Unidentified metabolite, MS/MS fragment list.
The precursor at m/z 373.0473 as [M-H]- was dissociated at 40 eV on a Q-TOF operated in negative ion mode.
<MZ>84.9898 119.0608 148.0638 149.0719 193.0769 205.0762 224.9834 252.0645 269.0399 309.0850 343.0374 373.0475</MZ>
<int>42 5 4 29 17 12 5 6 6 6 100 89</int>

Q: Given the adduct [M-H]-, what is the neutral mass? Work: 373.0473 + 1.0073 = 374.0546 Da.
Of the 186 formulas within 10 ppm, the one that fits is C15H13F3N2O4S (-0.6 ppm, RDBE 9).
Product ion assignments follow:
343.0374 C14H10F3N2O3S-, loss of formaldehyde (CH2O)
224.9834 C7H4F3O3S-, loss of C8H8N2O
149.0719 C8H9N2O-, loss of C7H3F3O3S
119.0608 C7H7N2-, loss of C8H5F3O4S
84.9898 CF3O-, loss of C14H12N2O3S
Bond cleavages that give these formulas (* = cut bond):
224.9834 *S(=O)(=O)c1cccc(OC(F)(F)F)c1
149.0719 *Nc1cnc2c(c1)COCC2
84.9898 *OC(F)(F)F
Verdict: N(c1cnc2c(c1)COCC2)S(=O)(=O)c1cccc(OC(F)(F)F)c1 (formula C15H13F3N2O4S).
